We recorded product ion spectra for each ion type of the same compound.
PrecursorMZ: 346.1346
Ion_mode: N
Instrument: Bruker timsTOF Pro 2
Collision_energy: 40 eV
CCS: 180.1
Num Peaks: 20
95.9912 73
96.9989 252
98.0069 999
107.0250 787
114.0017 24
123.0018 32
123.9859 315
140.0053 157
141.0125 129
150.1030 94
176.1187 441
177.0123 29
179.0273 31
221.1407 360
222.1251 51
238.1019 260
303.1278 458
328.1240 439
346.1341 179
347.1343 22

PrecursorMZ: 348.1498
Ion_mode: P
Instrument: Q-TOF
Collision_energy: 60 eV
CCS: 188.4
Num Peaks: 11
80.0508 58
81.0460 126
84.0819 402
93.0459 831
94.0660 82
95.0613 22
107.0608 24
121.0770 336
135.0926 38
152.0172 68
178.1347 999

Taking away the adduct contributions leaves 347.1419 from 346.1346 as [M-H]-, 347.1425 from 348.1498 as [M+H]+.
Q: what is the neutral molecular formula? C16H21N5O2S
Annotate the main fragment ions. from the [M-H]- precursor, 328.1240 C16H18N5OS-, 303.1278 C15H19N4OS-, 221.1407 C11H17N4O-, 176.1187 C10H14N3-, 98.0069 C4H4NS-
Please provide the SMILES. CC(C(=O)Nc1sccc1C(N)=O)N1CCC(c2cn[nH]c2)CC1
